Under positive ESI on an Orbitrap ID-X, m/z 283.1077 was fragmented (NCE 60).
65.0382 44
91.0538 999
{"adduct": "[M+H]+", "neutral_mass": "282.1004", "formula": "C16H14N2O3", "diagnostic_ions": "91.0538 = benzyl/tropylium", "name": "bendazac", "smiles": "O=C(O)COc1nn(Cc2ccccc2)c2ccccc12"}
